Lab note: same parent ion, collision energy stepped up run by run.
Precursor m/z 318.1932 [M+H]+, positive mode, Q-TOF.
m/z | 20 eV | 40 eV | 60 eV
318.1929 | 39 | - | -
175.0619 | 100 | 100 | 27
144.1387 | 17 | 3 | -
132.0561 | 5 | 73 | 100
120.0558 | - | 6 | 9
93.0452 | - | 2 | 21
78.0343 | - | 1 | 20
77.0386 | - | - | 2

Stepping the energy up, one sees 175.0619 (C8H7N4O+) lose its lead to 132.0561 (C7H6N3+).
Q: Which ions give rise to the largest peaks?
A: 175.0619 C8H7N4O+, 144.1387 C8H18NO+, 132.0561 C7H6N3+, 93.0452 C5H5N2+, 78.0343 C5H4N+
Q: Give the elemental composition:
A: C16H23N5O2
Q: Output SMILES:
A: O1CCN(C(=O)NCc2nnc3ccccn23)C(CC(C)C)C1
